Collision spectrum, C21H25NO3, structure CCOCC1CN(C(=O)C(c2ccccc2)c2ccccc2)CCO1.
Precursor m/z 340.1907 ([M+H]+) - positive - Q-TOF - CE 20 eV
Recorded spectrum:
| m/z | rel. int. | ion |
|---|---|---|
| 100.0761 | 5 | C5H10NO+ |
| 146.1184 | 100 | C7H16NO2+ |
| 167.0864 | 84 | C13H11+ |
| 294.1486 | 3 | C19H20NO2+ |
| 340.1914 | 71 | C21H26NO3+ |
Ion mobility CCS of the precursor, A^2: 179.7
